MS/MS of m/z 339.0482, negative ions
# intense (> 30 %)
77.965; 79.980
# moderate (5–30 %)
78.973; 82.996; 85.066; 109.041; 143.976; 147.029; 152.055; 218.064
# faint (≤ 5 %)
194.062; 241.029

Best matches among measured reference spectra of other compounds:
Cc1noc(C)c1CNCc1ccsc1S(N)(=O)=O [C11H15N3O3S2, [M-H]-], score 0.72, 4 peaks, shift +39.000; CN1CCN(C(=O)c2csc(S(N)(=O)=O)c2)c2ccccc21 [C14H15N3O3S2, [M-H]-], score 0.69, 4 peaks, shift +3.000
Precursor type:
[M-H]-
Formula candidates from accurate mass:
C14H16N2O4S2 (+1.0 ppm), C13H14FN4O2PS (-1.3 ppm), C14H20Cl2FO2P (-2.1 ppm), C13H15ClF2O6 (+8.7 ppm); 119 CHNOPSFCl formulas within 10 ppm
Neutral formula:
C14H16N2O4S2
Which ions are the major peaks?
241.029 C9H9N2O4S-; 218.064 C12H12NOS-; 152.055 C8H10NS-; 143.976 C4H2NO3S-; 82.996 C4H3S-; 79.980 H2NO2S-; 78.973 HNO2S-; 77.965 NO2S-
What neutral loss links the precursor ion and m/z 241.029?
C5H6S
In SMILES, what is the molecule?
Cc1oc(S(N)(=O)=O)cc1C(=O)N(Cc1cccs1)C1CC1
Instrument:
Bruker timsTOF Pro 2
Collision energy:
40 eV
Collision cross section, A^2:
186.4
